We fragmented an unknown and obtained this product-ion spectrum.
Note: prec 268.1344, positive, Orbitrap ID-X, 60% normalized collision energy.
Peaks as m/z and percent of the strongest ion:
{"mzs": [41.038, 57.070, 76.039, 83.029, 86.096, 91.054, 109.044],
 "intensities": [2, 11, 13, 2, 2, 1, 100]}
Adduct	[M+H]+
Precursor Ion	C14H19FNO3+
Diagnostic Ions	109.044 = fluorobenzyl; 57.070 = butyl cation
Formula	C14H18FNO3
Rdbe	6
Groups	carboxylic acid; amide; benzene ring; aryl fluoride
Smiles	CCC(C)N(CC(=O)O)C(=O)Cc1ccccc1F
